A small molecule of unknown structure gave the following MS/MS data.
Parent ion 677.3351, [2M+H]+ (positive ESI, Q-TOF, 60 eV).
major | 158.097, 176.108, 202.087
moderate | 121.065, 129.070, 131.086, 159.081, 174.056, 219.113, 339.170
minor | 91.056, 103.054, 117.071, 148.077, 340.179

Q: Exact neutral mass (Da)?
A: 338.1630
Q: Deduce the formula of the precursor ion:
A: C40H45N4O6+
Q: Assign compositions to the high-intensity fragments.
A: 202.087 C12H12NO2+, 176.108 C11H14NO+, 158.097 C11H12N+, 131.086 C10H11+, 121.065 C8H9O+
Q: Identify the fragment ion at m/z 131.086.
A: C10H11+
Q: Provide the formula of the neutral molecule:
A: C20H22N2O3
Q: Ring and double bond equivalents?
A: 11
Q: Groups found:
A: phenol; urea; benzene ring; pyrrolidine
Q: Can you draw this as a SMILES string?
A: CC(NC(=O)N1CCC2(C1)OCc1ccccc12)c1cccc(O)c1
Q: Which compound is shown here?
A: N-[(1S)-1-(3-hydroxyphenyl)ethyl]-3H-spiro[2-benzofuran-1,3'-pyrrolidine]-1'-carboxamide
